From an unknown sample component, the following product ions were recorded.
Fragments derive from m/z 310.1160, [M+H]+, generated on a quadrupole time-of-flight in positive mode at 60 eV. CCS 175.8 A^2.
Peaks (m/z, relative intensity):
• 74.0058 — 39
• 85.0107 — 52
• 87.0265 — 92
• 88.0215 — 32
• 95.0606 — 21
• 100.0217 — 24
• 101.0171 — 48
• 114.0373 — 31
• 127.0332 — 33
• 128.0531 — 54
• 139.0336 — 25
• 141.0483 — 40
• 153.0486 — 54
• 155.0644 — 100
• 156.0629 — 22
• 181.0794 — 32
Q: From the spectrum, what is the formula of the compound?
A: C13H19N5S2
Q: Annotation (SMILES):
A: CCc1nsc(N2CCN(c3nc(C)c(C)s3)CC2)n1
